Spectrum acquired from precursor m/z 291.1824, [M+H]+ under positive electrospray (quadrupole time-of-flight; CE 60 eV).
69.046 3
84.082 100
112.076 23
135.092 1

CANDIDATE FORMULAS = C8H22N10S (+0.6 ppm), C12H23FN4O3 (-1.0 ppm), C15H22N4O2 (+2.9 ppm); 12 CHNOPSFCl formulas within 10 ppm
FORMULA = C15H22N4O2
PRECURSOR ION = C15H23N4O2+
DIAGNOSTIC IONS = 84.082 = tetrahydropyridinium (piperidine type)
SMILES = C1CCCC(c2ncc[nH]2)N1C(=O)CN1CCCCC1=O
NAME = 1-{2-[2-(1H-imidazol-2-yl)piperidin-1-yl]-2-oxoethyl}piperidin-2-one
